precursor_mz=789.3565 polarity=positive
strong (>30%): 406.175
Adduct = [2M+Na]+
Formula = C21H25N3O4
Instrument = Bruker timsTOF Pro 2
Collision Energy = stepped 20/40/60 eV
Ccs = 271.2
